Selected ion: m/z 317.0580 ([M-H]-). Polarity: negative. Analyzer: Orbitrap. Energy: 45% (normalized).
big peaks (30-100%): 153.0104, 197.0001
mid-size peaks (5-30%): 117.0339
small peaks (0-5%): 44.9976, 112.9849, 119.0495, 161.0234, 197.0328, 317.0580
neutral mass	318.0659
formula	C17H15ClO4
groups	ester; phenol; benzene ring; aryl chloride
smiles	O=C(C=Cc1ccc(Cl)c(O)c1)OCCc1cccc(O)c1
